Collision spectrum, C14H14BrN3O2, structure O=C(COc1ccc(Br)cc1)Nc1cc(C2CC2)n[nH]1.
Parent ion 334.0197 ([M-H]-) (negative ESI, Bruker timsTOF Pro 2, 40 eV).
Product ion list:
78.9198 | 35 Br-;
148.0506 | 2 C7H6N3O-;
162.0674 | 4 C8H8N3O-;
170.9451 | 100 C6H4BrO-;
276.0159 | 28 C12H11BrN3-
